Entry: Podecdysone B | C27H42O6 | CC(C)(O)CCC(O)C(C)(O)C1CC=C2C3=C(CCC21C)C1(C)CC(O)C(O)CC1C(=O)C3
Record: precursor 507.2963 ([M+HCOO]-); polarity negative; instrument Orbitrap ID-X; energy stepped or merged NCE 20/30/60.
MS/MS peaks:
44.9976; 1.00
83.0496; 0.31 C5H7O-
85.0288; 0.04 C4H5O2-
115.0758; 0.07 C6H11O2-
159.1017; 0.37 C8H15O3-
163.0752; 0.04 C10H11O2-
203.1069; 0.06 C13H15O2-
249.1275; 0.05 C18H17O-
265.1585; 0.07 C19H21O-
267.1381; 0.04 C18H19O2-
275.1280; 0.03
283.1684; 0.03 C19H23O2-
291.1229; 0.04
301.1796; 0.33 C19H25O3-
461.2908; 0.58 C27H41O6-
507.2944; 0.30
